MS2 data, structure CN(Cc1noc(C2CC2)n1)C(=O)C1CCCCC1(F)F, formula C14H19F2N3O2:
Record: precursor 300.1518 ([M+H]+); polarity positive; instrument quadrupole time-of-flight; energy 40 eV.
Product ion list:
**STRONG, >30%** 99.0614 [C6H8F+]
**MEDIUM, 5-30%** 147.0626 [C7H9F2O+]; 127.0560; 123.0562; 86.0723 [C3H8N3+]; 79.0556; 77.0396
**WEAK, <5%** 154.0987; 119.0671 [C6H9F2+]
